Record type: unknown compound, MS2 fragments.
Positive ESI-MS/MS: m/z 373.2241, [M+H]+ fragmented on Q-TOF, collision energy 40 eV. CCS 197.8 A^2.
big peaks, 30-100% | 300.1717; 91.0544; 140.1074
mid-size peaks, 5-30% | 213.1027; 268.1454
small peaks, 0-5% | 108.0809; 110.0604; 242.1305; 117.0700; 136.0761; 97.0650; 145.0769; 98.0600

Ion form [M+H]+; neutral M computed as 373.2241 - 1.0073 = 372.2168.
Elemental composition C20H28N4O3 (+1.8 ppm, RDBE 9), picked from 49 formulas within 10 ppm.
So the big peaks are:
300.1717 C17H22N3O2+, loss of C3H7NO
268.1454 C16H18N3O+, loss of C4H11NO2
213.1027 C13H13N2O+, loss of C7H16N2O2
140.1074 C8H14NO+, loss of C12H15N3O2
108.0809 C7H10N+, loss of C13H19N3O3
91.0544 C7H7+, loss of C13H22N4O3; benzyl/tropylium
Identified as COC1(c2nc(Cc3ccccc3)no2)CCN(C(C)C(=O)N(C)C)CC1 (molecular formula C20H28N4O3).
